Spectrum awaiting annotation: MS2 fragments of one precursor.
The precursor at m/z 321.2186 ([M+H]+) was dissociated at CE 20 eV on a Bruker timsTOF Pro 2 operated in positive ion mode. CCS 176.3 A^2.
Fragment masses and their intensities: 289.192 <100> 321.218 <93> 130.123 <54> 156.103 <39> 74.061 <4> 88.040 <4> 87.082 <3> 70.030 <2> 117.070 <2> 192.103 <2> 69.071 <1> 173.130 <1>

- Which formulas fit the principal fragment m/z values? 289.192 C17H25N2O2+; 156.103 C8H14NO2+; 130.123 C7H16NO+; 88.040 C3H6NO2+; 87.082 C5H11O+; 74.061 C3H8NO+
- Neutral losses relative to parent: CH4O (methanol) to 289.192
- Predicted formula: C18H28N2O3
- Sum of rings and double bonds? 6
- Please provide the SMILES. COCC(Cc1ccccc1)NC(=O)N1CCOC(C(C)C)C1
